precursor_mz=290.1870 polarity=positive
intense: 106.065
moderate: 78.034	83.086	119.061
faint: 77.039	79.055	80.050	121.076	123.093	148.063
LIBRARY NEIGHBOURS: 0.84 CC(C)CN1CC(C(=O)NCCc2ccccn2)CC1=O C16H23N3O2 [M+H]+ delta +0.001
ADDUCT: [M+H]+
FORMULA: C16H23N3O2
FRAGMENTS: 148.063 C8H8N2O+; 119.061 C7H7N2+; 106.065 C7H8N+; 83.086 C6H11+; 78.034 C5H4N+
SMILES: CC(NC(=O)CNC(=O)C1CCCCC1)c1ccccn1
INSTRUMENT: Bruker timsTOF Pro 2
COLLISION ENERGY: 60 eV
CCS: 169.7
